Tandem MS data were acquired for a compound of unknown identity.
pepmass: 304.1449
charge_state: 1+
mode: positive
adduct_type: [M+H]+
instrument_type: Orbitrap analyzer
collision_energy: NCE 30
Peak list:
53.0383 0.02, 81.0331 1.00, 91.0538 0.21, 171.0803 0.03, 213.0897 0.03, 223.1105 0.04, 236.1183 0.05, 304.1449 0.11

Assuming [M+H]+, subtracting the adduct gives 304.1449 - 1.0073 = 303.1376 Da for the neutral.
15 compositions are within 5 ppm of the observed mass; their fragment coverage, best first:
C19H17N3O +1.5 ppm, 100%
C9H15F2N9O +2.8 ppm, 100%
C11H21N5O3S +3.7 ppm, 100%
C16H18FN3O2 -2.2 ppm, 97%
Tied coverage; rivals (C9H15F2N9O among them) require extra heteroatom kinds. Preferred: C19H17N3O, +1.5 ppm, RDBE 13.
Consistent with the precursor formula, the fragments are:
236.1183 C15H14N3+, loss of C4H4O
213.0897 C12H11N3O+, loss of C7H7
91.0538 C7H7+, loss of C12H11N3O; benzyl/tropylium
81.0331 C5H5O+, loss of C14H13N3
Assign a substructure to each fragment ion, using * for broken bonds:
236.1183 *CNc1nc2ccccc2n1Cc1ccccc1
213.0897 *n1c(NCc2ccco2)nc2ccccc21
91.0538 *Cc1ccccc1
81.0331 *Cc1ccco1
Assigned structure c1ccc(Cn2c(NCc3ccco3)nc3ccccc32)cc1; molecular formula C19H17N3O.
